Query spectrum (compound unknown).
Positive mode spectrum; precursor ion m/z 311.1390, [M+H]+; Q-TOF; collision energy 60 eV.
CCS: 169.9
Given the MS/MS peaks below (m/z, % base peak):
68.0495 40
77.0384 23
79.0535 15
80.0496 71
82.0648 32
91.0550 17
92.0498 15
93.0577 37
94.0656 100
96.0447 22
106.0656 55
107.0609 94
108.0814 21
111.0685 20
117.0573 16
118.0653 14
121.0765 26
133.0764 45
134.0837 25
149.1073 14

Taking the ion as [M+H]+, the neutral mass is 311.1390 - 1.0073 = 310.1317 Da.
Formula: C13H19ClN6O, +2.7 ppm, RDBE 7 (one of 40 candidates at 10 ppm).
Annotated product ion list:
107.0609 C6H7N2+, loss of C7H13ClN4O
106.0656 C7H8N+, loss of C6H12ClN5O
94.0656 C6H8N+, loss of C7H12ClN5O
93.0577 C6H7N+, loss of C7H13ClN5O
82.0648 C5H8N+, loss of C8H12ClN5O
80.0496 C5H6N+, loss of C8H14ClN5O
68.0495 C4H6N+, loss of C9H14ClN5O
The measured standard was 4-[(3S,4S)-1-[2-(4-chloro-1H-pyrazol-1-yl)ethyl]-4-methoxypyrrolidin-3-yl]-1-methyl-1H-1,2,3-triazole (C13H19ClN6O), SMILES COC1CN(CCn2cc(Cl)cn2)CC1c1cn(C)nn1.
